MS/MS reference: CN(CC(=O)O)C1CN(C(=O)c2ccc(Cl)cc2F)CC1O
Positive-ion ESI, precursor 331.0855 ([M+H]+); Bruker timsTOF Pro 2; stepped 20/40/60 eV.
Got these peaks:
**>30%** 156.985
**5-30%** 128.990; 285.080; 331.086
**<5%** 108.984; 224.028
